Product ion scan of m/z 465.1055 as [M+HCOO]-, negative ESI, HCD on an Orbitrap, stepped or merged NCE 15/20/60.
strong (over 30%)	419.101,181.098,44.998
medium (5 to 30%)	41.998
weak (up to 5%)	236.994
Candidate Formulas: C21H22ClFN2O2S (-0.4 ppm), C19H18F2N4O3S (+1.3 ppm), C17H23F2N2O4PS (-2.7 ppm); 124 CHNOPSFCl formulas within 5 ppm
Formula: C21H22ClFN2O2S
Precursor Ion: C22H23ClFN2O4S-
Fragments: 419.101 C21H21ClFN2O2S-, 181.098 C9H13N2O2-, 41.998 CNO-
Groups: amide, benzene ring, aryl fluoride, aryl chloride
Smiles: CC(=O)NC1CCC(NC(=O)c2c(F)cccc2Sc2ccc(Cl)cc2)CC1
